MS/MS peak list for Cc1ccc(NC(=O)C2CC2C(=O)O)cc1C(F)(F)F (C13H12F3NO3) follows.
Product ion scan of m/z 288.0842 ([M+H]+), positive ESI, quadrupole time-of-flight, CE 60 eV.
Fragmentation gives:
abundant: 109.0451 127.0358 198.0523 | less abundant: 77.0397 83.0296 106.0656 107.0743 119.0301 130.0655 140.0497 144.0809 147.0422 154.0457 159.0418 161.0443 166.0467 174.0521 199.0606
